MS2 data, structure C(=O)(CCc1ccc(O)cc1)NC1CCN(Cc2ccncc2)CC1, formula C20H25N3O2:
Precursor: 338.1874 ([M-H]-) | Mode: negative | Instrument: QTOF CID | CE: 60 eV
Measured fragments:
strong (>30%): 78.035 [C5H4N-]
medium (5-30%): 92.050 [C6H6N-] 117.045 [C7H5N2-] 133.077 [C8H9N2-]
weak (<5%): 118.064 119.048 119.062 [C7H7N2-]
Collision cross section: 181.3
